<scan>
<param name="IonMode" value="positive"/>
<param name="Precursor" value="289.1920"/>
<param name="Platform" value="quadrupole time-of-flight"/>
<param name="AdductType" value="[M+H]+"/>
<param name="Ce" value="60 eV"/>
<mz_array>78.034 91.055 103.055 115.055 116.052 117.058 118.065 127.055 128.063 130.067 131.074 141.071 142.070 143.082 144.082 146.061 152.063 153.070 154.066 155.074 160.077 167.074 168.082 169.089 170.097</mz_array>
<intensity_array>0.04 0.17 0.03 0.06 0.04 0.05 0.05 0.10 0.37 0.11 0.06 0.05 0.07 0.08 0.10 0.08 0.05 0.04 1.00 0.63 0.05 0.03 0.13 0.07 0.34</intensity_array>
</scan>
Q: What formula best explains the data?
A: C17H24N2O2
Q: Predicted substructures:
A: amide, aniline nitrogen, benzene ring, pyrrolidine
Q: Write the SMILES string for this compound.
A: CCOC1CN(C(=O)c2cc(C)ccc2N2CCCC2)C1
